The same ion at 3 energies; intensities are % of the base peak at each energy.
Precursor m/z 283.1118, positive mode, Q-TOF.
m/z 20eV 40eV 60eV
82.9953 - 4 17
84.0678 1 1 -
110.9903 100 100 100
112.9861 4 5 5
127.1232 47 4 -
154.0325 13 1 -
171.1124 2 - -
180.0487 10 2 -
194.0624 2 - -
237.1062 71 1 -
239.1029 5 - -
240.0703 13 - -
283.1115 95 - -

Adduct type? [M+H]+
Key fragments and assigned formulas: 240.0703 C11H14NO3S+; 237.1062 C12H17N2OS+; 180.0487 C9H10NOS+; 154.0325 C7H8NOS+; 127.1232 C7H15N2+; 110.9903 C5H3OS+; 82.9953 C4H3S+
Elemental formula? C13H18N2O3S
Propose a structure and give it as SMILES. s1cccc1C(=O)N1CCN(C(CC)C(=O)O)CC1
